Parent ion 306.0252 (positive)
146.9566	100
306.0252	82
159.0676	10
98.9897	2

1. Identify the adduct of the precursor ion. [M+H]+
2. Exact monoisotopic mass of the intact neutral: 305.0180
3. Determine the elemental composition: C14H11NO3S2
4. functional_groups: benzene ring; pyridine; thiophene
5. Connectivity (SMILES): Cc1cc(=O)n(S(=O)(=O)c2cccs2)c2ccccc12
6. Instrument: Orbitrap ID-X
7. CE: NCE 20%
